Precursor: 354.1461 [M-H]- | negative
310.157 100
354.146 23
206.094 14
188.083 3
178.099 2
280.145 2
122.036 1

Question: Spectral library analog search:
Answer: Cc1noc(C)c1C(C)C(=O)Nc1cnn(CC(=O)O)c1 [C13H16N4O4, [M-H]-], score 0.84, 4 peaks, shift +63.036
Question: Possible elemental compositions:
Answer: C19H21N3O4 (+0.5 ppm), C14H21F4N3O3 (+4.1 ppm), C11H26ClN7O2S (-6.6 ppm); 60 CHNOPSFCl formulas within 10 ppm
Question: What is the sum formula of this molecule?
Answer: C19H21N3O4
Question: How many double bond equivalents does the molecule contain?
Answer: 11
Question: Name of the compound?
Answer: 5-[4-(2-phenylethoxy)piperidine-1-carbonyl]pyrazine-2-carboxylic acid
Question: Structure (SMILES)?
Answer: C(=O)(c1cnc(C(=O)O)cn1)N1CCC(OCCc2ccccc2)CC1
Question: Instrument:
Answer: Bruker timsTOF Pro 2
Question: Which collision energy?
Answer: 20 eV
Question: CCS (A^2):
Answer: 203.6
